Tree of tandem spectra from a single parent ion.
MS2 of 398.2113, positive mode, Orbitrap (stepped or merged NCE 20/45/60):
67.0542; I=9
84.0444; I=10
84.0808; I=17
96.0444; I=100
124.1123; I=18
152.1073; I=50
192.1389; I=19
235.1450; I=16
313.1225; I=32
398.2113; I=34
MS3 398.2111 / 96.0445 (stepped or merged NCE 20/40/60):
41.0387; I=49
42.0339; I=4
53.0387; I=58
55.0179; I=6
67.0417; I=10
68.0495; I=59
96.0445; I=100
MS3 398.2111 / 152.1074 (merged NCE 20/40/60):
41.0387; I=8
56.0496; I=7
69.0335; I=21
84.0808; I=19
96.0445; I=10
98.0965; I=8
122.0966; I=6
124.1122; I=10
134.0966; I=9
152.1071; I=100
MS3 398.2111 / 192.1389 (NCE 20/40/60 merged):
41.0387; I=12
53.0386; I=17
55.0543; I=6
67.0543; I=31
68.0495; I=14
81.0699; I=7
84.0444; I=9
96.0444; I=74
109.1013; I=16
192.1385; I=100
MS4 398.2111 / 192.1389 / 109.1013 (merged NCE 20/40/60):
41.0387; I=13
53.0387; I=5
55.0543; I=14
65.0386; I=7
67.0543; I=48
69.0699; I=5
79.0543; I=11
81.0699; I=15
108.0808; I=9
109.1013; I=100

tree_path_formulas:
C19H32N3O4S+, minus C14H26N2O3S gives C5H6NO+
C19H32N3O4S+, minus C10H18N2O3S gives C9H14NO+
C19H32N3O4S+, minus C7H14N2O3S gives C12H18NO+, minus C4H5NO gives C8H13+
Adduct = [M+H]+
Formula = C19H31N3O4S
Class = Pyrrolidines / N-acylpyrrolidines
Smiles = CC(C)C1C(=O)N(S(C)(=O)=O)C2CCN(C(=O)C=CCN3CCCCC3)C12
